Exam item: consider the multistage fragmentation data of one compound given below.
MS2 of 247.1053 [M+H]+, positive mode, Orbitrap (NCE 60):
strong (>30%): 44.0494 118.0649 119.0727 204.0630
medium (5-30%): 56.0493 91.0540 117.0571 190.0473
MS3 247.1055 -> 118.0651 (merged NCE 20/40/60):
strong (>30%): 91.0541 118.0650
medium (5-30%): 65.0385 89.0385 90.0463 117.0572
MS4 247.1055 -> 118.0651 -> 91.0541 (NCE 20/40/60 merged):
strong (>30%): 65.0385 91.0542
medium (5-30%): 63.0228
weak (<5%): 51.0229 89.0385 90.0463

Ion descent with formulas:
C11H14F3N2O+ -(C3H6F3NO)-> C8H8N+ -(CHN)-> C7H7+
FORMULA	C11H13F3N2O
SMILES	FC(F)(F)Oc1ccc(N2CCNCC2)cc1
